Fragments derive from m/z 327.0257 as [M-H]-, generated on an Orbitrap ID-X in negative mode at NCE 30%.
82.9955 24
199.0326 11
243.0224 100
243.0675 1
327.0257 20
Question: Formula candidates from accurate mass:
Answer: C15H14ClFO3S (-2.0 ppm), C16H12N2O2S2 (-3.2 ppm), C16H9FN2O3S (+3.6 ppm), C6H13ClF3N4O4P (+4.5 ppm), C10H17ClF4OS2 (-4.8 ppm); 56 CHNOPSFCl formulas within 5 ppm
Question: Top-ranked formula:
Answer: C16H12N2O2S2
Question: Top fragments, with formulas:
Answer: 243.0224 C12H7N2O2S-; 199.0326 C11H7N2S-; 82.9955 C4H3S-
Question: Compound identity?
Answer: N-{2-[(2-thienylcarbonyl)amino]phenyl}-2-thiophenecarboxamide
Question: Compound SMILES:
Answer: O=C(Nc1ccccc1NC(=O)c1cccs1)c1cccs1
